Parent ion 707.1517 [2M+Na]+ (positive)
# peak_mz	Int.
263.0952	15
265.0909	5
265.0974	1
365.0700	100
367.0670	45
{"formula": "C15H19ClN2O3S", "precursor_ion": "C30H38Cl2N4NaO6S2+", "rdbe": "7", "instrument": "Bruker timsTOF Pro 2", "collision_energy": "20/40/60 eV combined", "ccs": "236.8"}
